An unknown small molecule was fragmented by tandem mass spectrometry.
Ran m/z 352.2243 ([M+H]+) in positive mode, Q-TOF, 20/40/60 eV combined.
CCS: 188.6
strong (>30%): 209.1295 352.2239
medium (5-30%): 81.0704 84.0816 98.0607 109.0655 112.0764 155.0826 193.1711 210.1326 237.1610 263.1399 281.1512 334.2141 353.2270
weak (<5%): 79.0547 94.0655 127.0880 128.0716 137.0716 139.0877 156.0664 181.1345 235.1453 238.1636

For [M+H]+ the neutral molecule weighs 352.2243 - 1.0073 = 351.2170.
For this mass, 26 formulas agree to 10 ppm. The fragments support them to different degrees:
C18H29N3O4 +3.5 ppm, 90%
C16H26FN7O -3.6 ppm, 66%
C12H30N7O3P +6.4 ppm, 70%
C11H26FN9O3 +7.9 ppm, 70%
With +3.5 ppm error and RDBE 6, C18H29N3O4 fits the fragments better than the alternatives.
Proposed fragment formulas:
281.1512 C14H21N2O4+, loss of pyrrolidine (C4H9N)
237.1610 C13H21N2O2+, loss of C5H9NO2
209.1295 C11H17N2O2+, loss of C7H13NO2
155.0826 C7H11N2O2+, loss of C11H19NO2
112.0764 C6H10NO+, loss of C12H20N2O3
98.0607 C5H8NO+, loss of C13H22N2O3
84.0816 C5H10N+, loss of C13H20N2O4; tetrahydropyridinium (piperidine type)
What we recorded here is 2-(cyclopropylmethyl)-3-{[1-(pyrrolidine-1-carbonyl)piperidin-3-yl]formamido}propanoic acid, with formula C18H29N3O4 and SMILES O=C(O)C(CNC(=O)C1CCCN(C(=O)N2CCCC2)C1)CC1CC1.
